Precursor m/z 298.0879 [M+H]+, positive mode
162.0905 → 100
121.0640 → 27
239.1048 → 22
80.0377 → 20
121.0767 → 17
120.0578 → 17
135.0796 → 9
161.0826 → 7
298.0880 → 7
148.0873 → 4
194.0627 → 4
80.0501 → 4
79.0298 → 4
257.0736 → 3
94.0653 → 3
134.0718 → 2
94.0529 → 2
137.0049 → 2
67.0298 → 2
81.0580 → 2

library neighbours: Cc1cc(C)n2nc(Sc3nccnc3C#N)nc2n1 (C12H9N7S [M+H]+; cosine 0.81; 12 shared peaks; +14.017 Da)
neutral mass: 297.0797
candidate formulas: C9H13F6NO3 (+2.2 ppm), C13H11N7S (+3.2 ppm), C20H11NO2 (+5.5 ppm), C15H9F2N5 (-6.7 ppm), C10H9F2N7O2 (+6.9 ppm); 44 CHNOPSFCl formulas within 10 ppm
formula: C13H11N7S
fragments: 162.0905 C8H10N4+; 161.0826 C8H9N4+; 80.0377 C4H4N2+
smiles: Cc1nc2nc(Sc3nccnc3C#N)nn2c(C)c1C
instrument: Bruker timsTOF Pro 2
collision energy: 40 eV
ccs: 166.6
